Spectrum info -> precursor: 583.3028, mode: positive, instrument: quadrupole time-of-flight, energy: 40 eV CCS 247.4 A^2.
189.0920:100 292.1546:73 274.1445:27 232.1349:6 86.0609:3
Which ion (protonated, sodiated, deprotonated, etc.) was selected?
[2M+H]+
Neutral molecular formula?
C16H21NO4
Can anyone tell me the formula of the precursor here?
C32H43N2O8+
Please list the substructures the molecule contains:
carboxylic acid, amide, benzene ring
Substance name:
3-{[4-(oxan-4-yl)phenyl]formamido}butanoic acid
Proposed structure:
CC(CC(=O)O)NC(=O)c1ccc(C2CCOCC2)cc1
